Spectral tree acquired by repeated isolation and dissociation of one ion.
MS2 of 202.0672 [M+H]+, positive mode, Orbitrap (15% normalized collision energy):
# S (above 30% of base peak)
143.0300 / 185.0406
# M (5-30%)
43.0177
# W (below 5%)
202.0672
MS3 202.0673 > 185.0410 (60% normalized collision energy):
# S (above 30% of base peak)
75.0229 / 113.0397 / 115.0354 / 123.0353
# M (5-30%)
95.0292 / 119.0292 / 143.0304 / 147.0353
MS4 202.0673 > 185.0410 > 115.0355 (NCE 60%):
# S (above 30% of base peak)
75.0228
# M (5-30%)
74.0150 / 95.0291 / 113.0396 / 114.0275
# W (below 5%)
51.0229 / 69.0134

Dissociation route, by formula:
C9H10F2NO2+ -(H3N)-> C9H7F2O2+ -(C3H2O2)-> C6H5F2+
{"formula": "C9H9F2NO2", "name": "(3R)-3-amino-3-(2,4-difluorophenyl)propanoic acid", "smiles": "NC(CC(=O)O)c1ccc(F)cc1F"}
